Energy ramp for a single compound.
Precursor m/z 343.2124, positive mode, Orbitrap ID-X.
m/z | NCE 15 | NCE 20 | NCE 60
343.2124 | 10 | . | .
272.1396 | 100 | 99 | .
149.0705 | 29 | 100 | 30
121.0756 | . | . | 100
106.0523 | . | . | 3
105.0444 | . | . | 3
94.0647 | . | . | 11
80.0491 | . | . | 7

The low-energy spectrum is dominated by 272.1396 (C15H18N3O2+), the high-energy spectrum by 121.0756 (C7H9N2+).
Precursor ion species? [M+H]+
Identify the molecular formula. C19H26N4O2
Canonical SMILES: Cc1ccc(C(CNC(=O)c2cnn(C)c2C2CC2)N2CCCC2)o1
